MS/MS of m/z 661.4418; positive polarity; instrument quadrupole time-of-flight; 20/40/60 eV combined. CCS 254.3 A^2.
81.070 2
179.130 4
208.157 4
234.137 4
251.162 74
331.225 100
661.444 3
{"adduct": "[2M+H]+", "formula": "C17H26N6O", "fragments": "331.225 C17H27N6O+; 251.162 C11H19N6O+; 234.137 C11H16N5O+; 208.157 C10H18N5+; 179.130 C9H15N4+", "smiles": "CCc1nnc2n1CCN(C1CN(C(=O)NC3C=CCCC3)C1)C2"}
